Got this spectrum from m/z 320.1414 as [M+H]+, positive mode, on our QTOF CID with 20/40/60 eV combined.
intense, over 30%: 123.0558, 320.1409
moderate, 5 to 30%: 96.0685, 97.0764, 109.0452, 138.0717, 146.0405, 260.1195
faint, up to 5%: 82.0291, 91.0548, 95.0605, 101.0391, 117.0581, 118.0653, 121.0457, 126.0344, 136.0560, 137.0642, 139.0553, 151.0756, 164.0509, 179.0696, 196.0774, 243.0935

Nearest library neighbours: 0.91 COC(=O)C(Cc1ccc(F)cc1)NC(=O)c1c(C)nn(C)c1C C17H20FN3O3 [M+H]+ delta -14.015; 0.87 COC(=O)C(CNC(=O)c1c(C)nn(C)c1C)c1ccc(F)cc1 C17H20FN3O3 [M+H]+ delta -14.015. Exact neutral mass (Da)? 319.1332. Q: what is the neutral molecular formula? C16H18FN3O3. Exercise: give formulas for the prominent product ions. 260.1195 C14H15FN3O+, 123.0558 C6H7N2O+, 97.0764 C5H9N2+. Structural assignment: COC(=O)C(Cc1ccc(F)cc1)NC(=O)c1cnn(C)c1C.
